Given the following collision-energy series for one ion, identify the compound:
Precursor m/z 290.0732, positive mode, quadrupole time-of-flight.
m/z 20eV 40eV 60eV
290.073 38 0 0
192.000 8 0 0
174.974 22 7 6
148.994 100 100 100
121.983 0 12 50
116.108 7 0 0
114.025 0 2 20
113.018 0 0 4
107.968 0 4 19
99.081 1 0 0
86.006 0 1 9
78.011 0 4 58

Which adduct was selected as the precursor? [M+H]+. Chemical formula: C11H16ClN3O2S. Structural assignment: Cc1nsc(NC(=O)NC2(C)CCOCC2)c1Cl.
